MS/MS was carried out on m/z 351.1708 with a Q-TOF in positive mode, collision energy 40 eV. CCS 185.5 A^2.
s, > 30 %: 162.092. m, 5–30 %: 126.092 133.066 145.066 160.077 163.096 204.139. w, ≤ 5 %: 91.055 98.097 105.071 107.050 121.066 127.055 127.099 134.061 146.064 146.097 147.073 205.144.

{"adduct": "[M+H]+", "formula": "C21H22N2O3", "smiles": "CC1COc2ccccc2CN1C(=O)C(C)(C)Oc1ccc(C#N)cc1"}
